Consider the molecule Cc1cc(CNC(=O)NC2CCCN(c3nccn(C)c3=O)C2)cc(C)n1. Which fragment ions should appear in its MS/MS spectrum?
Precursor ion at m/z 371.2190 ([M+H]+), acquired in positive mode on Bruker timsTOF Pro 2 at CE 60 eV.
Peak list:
83.0613 5 C4H7N2+
109.0401 4 C5H5N2O+
111.0567 13 C5H7N2O+
120.0812 6 C8H10N+
121.0769 3 C7H9N2+
121.0876 20 C8H11N+
123.0554 3 C6H7N2O+
125.0725 2 C6H9N2O+
126.0674 4 C5H8N3O+
136.0508 3 C6H6N3O+
136.0868 6 C7H10N3+
137.0697 3 C7H9N2O+
137.1097 4 C8H13N2+
138.0671 24 C6H8N3O+
149.0583 2
150.0673 7 C7H8N3O+
163.0875 30 C9H11N2O+
164.0825 100 C8H10N3O+
192.1131 20 C10H14N3O+
